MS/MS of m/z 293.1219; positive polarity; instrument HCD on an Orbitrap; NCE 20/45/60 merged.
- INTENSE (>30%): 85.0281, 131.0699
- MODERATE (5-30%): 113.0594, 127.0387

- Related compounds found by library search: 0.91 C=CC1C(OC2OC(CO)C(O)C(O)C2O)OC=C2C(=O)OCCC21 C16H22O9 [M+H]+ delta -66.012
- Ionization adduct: [M+H]+
- What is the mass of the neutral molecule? 292.1158
- Neutral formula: C12H20O8
- What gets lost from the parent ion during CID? C6H10O5 (an anhydrohexose) to 131.0699; C6H12O6 (a hexose) to 113.0594
- To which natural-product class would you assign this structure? Terpenoids > Monoterpenoids > Secoiridoid monoterpenoids
- Structure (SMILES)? CC1(C)COC(=O)C1OC1OC(CO)C(O)C(O)C1O
- What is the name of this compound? Pantoyl lactone glucoside
- List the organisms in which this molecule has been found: Lygodium japonicum
